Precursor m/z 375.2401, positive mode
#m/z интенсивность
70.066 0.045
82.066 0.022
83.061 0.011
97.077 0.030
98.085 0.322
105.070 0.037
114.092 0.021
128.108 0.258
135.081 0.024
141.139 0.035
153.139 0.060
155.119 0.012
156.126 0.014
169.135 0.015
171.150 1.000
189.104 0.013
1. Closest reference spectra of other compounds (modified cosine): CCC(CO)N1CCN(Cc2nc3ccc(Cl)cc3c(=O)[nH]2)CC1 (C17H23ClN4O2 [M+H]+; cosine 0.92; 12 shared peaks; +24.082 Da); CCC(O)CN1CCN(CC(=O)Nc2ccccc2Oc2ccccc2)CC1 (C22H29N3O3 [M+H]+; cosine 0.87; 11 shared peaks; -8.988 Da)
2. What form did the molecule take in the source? [M+H]+
3. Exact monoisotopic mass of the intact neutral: 374.2318
4. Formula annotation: C20H30N4O3
5. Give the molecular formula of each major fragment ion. 171.150 C9H19N2O+, 153.139 C9H17N2+, 141.139 C8H17N2+, 128.108 C7H14NO+, 105.070 C8H9+, 98.085 C5H10N2+, 97.077 C5H9N2+, 70.066 C4H8N+
6. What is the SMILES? CCC(CO)N1CCN(Cc2nc(COc3cc(C)cc(C)c3)no2)CC1
7. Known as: 2-[4-({3-[(3,5-dimethylphenoxy)methyl]-1,2,4-oxadiazol-5-yl}methyl)piperazin-1-yl]butan-1-ol
8. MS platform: Bruker timsTOF Pro 2
9. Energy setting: 40 eV
10. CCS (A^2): 185.0
